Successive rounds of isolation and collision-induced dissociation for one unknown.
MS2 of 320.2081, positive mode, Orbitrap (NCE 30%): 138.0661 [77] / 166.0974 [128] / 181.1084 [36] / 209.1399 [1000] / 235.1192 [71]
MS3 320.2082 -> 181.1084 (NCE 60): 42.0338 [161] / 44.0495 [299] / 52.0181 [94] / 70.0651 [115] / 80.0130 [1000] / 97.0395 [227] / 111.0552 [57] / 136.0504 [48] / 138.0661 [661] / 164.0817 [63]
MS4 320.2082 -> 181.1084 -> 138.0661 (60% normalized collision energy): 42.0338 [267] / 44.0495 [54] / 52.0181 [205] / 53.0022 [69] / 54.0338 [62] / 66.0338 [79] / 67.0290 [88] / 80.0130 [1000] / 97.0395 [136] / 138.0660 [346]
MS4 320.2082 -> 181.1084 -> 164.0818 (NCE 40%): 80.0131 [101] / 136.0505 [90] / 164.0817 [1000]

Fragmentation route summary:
C16H26N5O2+ -(C8H13NO)-> C8H13N4O+ -(C2H5N)-> C6H8N3O+
C16H26N5O2+ -(C8H13NO)-> C8H13N4O+ -(H3N)-> C8H10N3O+
Question: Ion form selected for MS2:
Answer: [M+H]+
Question: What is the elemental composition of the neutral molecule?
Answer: C16H25N5O2
Question: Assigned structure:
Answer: CCOc1ccc(N2CCN(C(=O)NC3CCCC3)CC2)nn1
